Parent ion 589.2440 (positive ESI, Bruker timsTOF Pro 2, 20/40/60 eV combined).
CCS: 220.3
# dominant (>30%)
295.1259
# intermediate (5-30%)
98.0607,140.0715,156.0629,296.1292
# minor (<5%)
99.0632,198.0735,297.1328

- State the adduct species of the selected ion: [2M+H]+
- Molecular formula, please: C15H16F2N2O2
- Which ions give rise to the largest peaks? 98.0607 C5H8NO+
- Best-matching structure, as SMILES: O=C1CCCC(CC(=O)N2CCc3c(F)cc(F)cc32)N1
